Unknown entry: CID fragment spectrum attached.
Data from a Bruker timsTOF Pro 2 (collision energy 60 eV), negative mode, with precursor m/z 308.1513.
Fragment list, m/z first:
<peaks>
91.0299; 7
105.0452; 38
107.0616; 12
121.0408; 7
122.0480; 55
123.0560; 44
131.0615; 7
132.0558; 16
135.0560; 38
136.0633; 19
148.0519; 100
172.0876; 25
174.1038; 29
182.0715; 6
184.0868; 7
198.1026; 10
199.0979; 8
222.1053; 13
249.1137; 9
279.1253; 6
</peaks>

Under [M-H]-, neutral M equals 308.1513 + 1.0073 = 309.1586 Da.
We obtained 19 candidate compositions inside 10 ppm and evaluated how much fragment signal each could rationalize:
C17H19N5O -1.2 ppm, 100%
C14H20FN5O2 -4.9 ppm, 99%
C15H24N3O2P -6.6 ppm, 99%
C16H24ClN3O -7.2 ppm, 95%
Result: C17H19N5O (-1.2 ppm, RDBE 11). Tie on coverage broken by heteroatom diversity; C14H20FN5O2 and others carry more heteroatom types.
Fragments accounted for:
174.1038 C10H12N3-, loss of C7H6N2O
172.0876 C10H10N3-, loss of C7H8N2O
148.0519 C7H6N3O-, loss of C10H12N2
135.0560 C7H7N2O-, loss of C10H11N3
132.0558 C7H6N3-, loss of C10H12N2O
123.0560 C6H7N2O-, loss of C11H11N3
105.0452 C6H5N2-, loss of C11H13N3O
Portions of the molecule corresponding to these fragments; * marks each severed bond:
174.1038 *N(*)c1nc(C2CC2)nc2c1CCC2
172.0876 *N(*)c1nc(C2CC2)nc2c1CCC2
148.0519 *N1Cc2nc(C)nc(O)c2C1
135.0560 *Cc1nc(C)nc(O)c1C*
Identified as Cc1nc(O)c2c(n1)CN(c1nc(C3CC3)nc3c1CCC3)C2 (molecular formula C17H19N5O).
